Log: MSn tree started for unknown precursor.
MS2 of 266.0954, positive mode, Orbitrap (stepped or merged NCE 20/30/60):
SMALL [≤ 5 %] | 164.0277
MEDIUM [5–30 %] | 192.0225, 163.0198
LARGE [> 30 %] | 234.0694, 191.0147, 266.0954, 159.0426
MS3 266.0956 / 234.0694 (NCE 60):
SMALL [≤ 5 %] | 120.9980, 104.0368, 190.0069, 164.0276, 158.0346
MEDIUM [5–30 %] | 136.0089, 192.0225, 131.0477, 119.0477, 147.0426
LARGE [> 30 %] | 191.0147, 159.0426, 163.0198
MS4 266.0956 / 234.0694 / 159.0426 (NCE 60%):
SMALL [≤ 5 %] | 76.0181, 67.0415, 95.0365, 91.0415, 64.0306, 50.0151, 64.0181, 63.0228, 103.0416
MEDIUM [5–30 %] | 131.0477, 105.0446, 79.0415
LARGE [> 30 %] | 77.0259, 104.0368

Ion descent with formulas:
C12H16N3O2S+, minus CH4O gives C11H12N3OS+, minus C3H7S gives C8H5N3O+
Question: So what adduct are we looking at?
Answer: [M+H]+
Question: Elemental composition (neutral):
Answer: C12H15N3O2S
Question: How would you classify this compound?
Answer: Organoheterocyclic compounds > Benzimidazoles > 2-benzimidazolylcarbamic acid esters
Question: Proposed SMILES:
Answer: CCCSc1ccc2nc(NC(=O)OC)[nH]c2c1
Question: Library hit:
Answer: albendazole
